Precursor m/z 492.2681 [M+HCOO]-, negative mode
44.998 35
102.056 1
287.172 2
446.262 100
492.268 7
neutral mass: 447.2693
candidate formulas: C19H37N5O7 (+1.3 ppm), C20H33N9O3 (-1.7 ppm), C28H37N3S (-2.1 ppm), C20H38FN5O3S (+4.4 ppm); 34 CHNOPSFCl formulas within 5 ppm
formula: C19H37N5O7
class: Organooxygen compounds / Carbohydrates and carbohydrate conjugates
smiles: CNC1C(O)C(OC2C(N)CC(N)C(OC3OC(CN)=CCC3N)C2O)OCC1(C)O
name: sisomicin
reported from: Micromonospora inyonensis
instrument: Orbitrap ID-X
collision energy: NCE 15%
